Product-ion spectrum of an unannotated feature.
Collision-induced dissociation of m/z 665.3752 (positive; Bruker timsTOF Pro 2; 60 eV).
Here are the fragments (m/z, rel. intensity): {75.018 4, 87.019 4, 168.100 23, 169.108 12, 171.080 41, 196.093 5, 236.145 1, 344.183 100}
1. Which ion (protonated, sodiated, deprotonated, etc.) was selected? [2M+Na]+
2. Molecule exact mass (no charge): 321.1940
3. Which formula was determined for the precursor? C36H54N2NaO8+
4. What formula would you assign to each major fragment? 344.183 C18H27NNaO4+; 196.093 C8H15NNaO3+; 171.080 C12H11O+; 169.108 C7H16NNaO2+; 168.100 C7H15NNaO2+
5. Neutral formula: C18H27NO4
6. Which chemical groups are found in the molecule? amide; alcohol; methoxy; benzene ring; morpholine
7. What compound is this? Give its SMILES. COCC1CN(C(=O)C(C)(O)C(C)c2ccccc2)CC(C)O1
